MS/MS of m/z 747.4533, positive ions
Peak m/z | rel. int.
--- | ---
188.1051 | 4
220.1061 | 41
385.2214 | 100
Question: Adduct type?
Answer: [2M+Na]+
Question: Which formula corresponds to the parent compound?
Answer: C19H30N4O3
Question: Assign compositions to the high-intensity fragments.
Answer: 385.2214 C19H30N4NaO3+; 220.1061 C9H15N3NaO2+; 188.1051 C10H15NNaO+
Question: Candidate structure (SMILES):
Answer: O=C(NCCC(=O)N1CCN(C)CC1)N(C)C(C)c1ccccc1OC
Question: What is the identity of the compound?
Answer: 3-[1-(2-methoxyphenyl)ethyl]-3-methyl-1-[3-(4-methylpiperazin-1-yl)-3-oxopropyl]urea
Question: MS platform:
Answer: Bruker timsTOF Pro 2
Question: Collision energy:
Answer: 60 eV
Question: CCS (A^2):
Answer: 273.7
